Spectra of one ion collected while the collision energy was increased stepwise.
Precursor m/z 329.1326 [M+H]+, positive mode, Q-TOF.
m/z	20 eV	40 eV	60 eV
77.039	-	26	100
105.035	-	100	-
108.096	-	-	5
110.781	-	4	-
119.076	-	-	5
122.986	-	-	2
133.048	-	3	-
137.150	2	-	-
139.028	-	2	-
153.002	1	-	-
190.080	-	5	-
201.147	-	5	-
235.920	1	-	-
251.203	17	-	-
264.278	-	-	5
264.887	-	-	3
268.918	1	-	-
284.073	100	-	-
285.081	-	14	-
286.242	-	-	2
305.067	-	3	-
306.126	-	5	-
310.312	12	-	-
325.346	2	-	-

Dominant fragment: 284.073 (C16H14NO2S+) at low energy, 77.039 (C6H5+) at high energy.
Write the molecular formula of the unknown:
C18H20N2O2S
Structure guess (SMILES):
CCNC(=O)c1c(NC(=O)c2ccccc2)sc2c1CCCC2
